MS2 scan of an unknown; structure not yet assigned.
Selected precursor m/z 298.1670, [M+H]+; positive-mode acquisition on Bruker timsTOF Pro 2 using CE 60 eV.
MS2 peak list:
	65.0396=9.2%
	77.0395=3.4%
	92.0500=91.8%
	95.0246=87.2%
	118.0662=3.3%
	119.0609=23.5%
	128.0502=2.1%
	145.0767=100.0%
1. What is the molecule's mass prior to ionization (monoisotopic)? 297.1590
2. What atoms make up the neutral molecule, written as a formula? C16H19N5O
3. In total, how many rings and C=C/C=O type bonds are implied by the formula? 10
4. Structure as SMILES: CC(NC(=O)c1ccnn1C(C)C)c1nc2ccccc2[nH]1
5. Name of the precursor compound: N-[(1S)-1-(1H-1,3-benzodiazol-2-yl)ethyl]-1-(propan-2-yl)-1H-pyrazole-5-carboxamide
